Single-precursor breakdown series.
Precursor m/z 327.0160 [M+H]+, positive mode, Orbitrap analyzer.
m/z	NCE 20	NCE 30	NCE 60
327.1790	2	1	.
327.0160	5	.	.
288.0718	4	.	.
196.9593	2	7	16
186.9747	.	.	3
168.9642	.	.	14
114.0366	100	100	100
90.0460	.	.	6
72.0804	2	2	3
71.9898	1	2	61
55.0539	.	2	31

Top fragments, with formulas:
196.9593 C8H6BrO+, 168.9642 C7H6Br+, 114.0366 C5H8NS+, 71.9898 C2H2NS+, 55.0539 C4H7+
Give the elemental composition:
C13H15BrN2OS
Write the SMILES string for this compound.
Cc1ccc(C(=O)NC(=S)N2CCCC2)cc1Br
What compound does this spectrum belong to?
3-bromo-4-methyl-N-(1-pyrrolidinylcarbothioyl)benzamide
